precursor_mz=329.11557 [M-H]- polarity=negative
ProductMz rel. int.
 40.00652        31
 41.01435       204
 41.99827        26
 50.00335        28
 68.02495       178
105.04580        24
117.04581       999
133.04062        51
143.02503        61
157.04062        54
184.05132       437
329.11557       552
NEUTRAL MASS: 330.1229
FORMULA: C18H14N6O
FRAGMENTS: 184.05132 C10H6N3O-; 157.04062 C9H5N2O-; 68.02495 C2H2N3-
DIAGNOSTIC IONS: 41.99827 = cyanate
SMILES: O=C(Nc1ccc(-n2ccnc2)cc1)c1ccc(-n2cnnc2)cc1
INSTRUMENT: Orbitrap ID-X, MSn scans merged into one pseudo-MS2
COLLISION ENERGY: merged NCE 20/40/45/60
